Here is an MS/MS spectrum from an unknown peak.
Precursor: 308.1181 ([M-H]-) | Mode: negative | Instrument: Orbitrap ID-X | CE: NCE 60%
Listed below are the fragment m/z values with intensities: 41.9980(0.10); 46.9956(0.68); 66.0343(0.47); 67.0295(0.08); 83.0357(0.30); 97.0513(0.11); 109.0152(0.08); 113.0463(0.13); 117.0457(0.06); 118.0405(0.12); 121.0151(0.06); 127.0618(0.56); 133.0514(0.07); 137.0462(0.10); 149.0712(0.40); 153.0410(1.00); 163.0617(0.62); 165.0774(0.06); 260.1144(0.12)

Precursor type [M-H]-; M(neutral) = 308.1181 + 1.0073 = 309.1254 Da.
5 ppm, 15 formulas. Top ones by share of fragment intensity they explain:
C8H20ClN9S +0.9 ppm, 34%
C10H17F2N5O4 +1.7 ppm, 66%
C13H19N5O2S -1.8 ppm, 99%
C12H23NO6S +2.5 ppm, 24%
m/z 46.9956 unexplained by C10H17F2N5O4; explained by C13H19N5O2S as CH3S-.
Of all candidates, C13H19N5O2S explains the product ions best (-1.8 ppm, RDBE 7).
The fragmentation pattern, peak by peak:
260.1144 C12H14N5O2-, loss of methanethiol (CH4S)
163.0617 C7H7N4O-, loss of C6H11NOS
153.0410 C5H5N4O2-, loss of C8H13NS
149.0712 C8H9N2O-, loss of C5H9N3OS
127.0618 C4H7N4O-, loss of C9H11NOS
113.0463 C3H5N4O-, loss of C10H13NOS
83.0357 C2H3N4-, loss of C11H15NO2S
66.0343 C4H4N-, loss of C9H14N4O2S
46.9956 CH3S-, loss of C12H15N5O2
Cleavage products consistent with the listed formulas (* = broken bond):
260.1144 *CCC(C(=O)Nc1n[nH]c(COC)n1)n1cccc1
153.0410 *C(=O)Nc1n[nH]c(COC)n1
149.0712 *CCC(C(=O)N*)n1cccc1
127.0618 *Nc1n[nH]c(COC)n1
Correct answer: c1ccn(C(CCSC)C(=O)Nc2n[nH]c(COC)n2)c1 with formula C13H19N5O2S
